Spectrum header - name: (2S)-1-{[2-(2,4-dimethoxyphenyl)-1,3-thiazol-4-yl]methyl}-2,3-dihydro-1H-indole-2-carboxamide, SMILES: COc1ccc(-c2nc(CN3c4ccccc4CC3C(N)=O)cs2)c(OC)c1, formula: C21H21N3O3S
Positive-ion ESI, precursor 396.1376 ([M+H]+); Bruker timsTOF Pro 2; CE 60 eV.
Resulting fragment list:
# Mass,RelativeIntensity,Annotation
164.071,1.000,
137.060,0.316,C8H9O2+
149.048,0.274,
70.996,0.245,
133.053,0.194,C8H7NO+
234.059,0.176,C12H12NO2S+
191.041,0.081,C10H9NOS+
219.036,0.077,C11H9NO2S+
163.068,0.074,
176.020,0.066,
190.087,0.063,
121.053,0.043,
161.061,0.030,
192.030,0.029,
203.041,0.029,C11H9NOS+
104.050,0.027,C7H6N+
130.066,0.024,C9H8N+
162.058,0.023,
218.028,0.022,C11H8NO2S+
CCS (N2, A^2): 193.0
